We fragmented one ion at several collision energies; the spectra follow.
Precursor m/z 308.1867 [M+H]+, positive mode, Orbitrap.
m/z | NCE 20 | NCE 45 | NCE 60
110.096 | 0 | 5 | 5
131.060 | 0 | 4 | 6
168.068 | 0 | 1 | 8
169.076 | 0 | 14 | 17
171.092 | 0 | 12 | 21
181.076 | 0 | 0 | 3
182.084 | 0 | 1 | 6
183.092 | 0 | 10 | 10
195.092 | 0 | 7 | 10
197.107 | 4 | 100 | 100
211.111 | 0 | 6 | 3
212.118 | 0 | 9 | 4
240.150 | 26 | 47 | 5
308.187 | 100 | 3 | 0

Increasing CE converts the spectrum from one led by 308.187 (C18H22N5+) to one led by 197.107 (C13H13N2+).
{"fragments": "240.150 C15H18N3+, 197.107 C13H13N2+, 195.092 C13H11N2+, 171.092 C11H11N2+, 169.076 C11H9N2+", "formula": "C18H21N5", "smiles": "c1cnc2nc(C3CCN(CCn4cccn4)CC3)ccc2c1"}
